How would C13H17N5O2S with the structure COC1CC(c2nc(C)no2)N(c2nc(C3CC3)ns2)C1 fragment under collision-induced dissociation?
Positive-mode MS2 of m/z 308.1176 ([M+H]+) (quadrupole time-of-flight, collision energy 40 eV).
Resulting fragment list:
89.006; 11 | 98.007; 15 | 98.061; 5 | 100.022; 9 | 125.018; 50 | 127.033; 4 | 192.060; 100 | 224.086; 45
Collision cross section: 168.9
